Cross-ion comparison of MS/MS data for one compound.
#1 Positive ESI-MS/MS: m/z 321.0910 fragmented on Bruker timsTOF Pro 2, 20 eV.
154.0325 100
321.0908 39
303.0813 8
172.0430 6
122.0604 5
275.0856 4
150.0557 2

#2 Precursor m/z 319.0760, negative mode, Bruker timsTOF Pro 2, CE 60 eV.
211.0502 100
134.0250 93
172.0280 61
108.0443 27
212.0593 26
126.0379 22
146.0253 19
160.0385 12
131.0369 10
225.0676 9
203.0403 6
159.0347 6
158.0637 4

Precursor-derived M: 320.0837 from 321.0910 as [M+H]+; 320.0833 from 319.0760 as [M-H]-.
- Assigned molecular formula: C15H16N2O4S
- Product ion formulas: from the [M-H]- precursor, 160.0385 C9H6NO2-; 146.0253 C8H4NO2-; 134.0250 C7H4NO2-; 126.0379 C6H8NS-; 108.0443 C6H6NO-
- What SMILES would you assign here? CC(C)c1nc(C(=O)Nc2cccc(OCC(=O)O)c2)cs1
